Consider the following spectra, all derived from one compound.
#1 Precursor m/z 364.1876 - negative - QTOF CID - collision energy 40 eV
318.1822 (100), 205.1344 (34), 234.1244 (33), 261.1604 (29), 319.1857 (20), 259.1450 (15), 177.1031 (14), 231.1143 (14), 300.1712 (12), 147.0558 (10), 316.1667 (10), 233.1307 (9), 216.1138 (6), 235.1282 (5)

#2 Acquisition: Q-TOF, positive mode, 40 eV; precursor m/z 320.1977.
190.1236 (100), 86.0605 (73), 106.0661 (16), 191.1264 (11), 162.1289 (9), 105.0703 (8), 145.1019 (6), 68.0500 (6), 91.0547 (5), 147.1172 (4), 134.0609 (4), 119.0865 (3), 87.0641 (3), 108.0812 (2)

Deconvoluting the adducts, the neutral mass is 319.1894 from 364.1876 as [M+HCOO]-; 319.1904 from 320.1977 as [M+H]+.
Formula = C17H25N3O3
Fragments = from the [M+H]+ precursor, 190.1236 C12H16NO+; 162.1289 C11H16N+; 106.0661 C7H8N+; 86.0605 C4H8NO+; 68.0500 C4H6N+
Smiles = c1(CNC(=O)C2CC(O)CN2)cccc(NC(=O)C(C)CC)c1
